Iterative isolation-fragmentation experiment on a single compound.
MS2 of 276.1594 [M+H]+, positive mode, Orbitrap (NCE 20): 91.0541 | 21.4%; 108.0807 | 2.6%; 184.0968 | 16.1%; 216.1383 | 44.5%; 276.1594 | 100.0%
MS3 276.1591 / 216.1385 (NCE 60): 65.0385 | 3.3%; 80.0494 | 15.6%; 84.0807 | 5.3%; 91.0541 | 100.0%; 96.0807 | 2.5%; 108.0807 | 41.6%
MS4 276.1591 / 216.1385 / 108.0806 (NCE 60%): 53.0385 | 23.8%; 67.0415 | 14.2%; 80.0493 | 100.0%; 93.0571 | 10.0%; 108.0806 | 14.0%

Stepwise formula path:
C16H22NO3+, minus C2H4O2 gives C14H18NO+, minus C7H8O gives C7H10N+
- What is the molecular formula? C16H21NO3
- In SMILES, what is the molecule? COC(=O)C12CCCN1CC(OCc1ccccc1)C2
